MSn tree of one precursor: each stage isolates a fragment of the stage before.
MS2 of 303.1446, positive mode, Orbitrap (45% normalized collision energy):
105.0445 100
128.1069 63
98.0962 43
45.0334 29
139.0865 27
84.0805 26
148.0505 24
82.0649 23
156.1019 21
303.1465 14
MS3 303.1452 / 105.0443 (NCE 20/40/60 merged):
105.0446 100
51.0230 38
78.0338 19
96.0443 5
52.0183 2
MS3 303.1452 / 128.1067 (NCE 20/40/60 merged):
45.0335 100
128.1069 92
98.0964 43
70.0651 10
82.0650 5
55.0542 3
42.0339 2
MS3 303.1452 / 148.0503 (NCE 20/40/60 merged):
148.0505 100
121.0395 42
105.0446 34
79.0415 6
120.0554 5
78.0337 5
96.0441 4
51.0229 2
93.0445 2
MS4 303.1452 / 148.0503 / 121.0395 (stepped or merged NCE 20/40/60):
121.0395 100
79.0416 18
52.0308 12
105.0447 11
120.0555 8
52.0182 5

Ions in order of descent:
C15H19N4O3+, minus C9H14N2O3 gives C6H5N2+
C15H19N4O3+, minus C8H5N3O2 gives C7H14NO+
C15H19N4O3+, minus C8H13NO2 gives C7H6N3O+, minus CHN gives C6H5N2O+
ADDUCT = [M+H]+
FORMULA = C15H18N4O3
NAME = 2-METHOXY-1-{2-[3-(PYRIDIN-3-YL)-1,2,4-OXADIAZOL-5-YL]PIPERIDIN-1-YL}ETHAN-1-ONE
SMILES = COCC(=O)N1CCCCC1c1nc(-c2cccnc2)no1
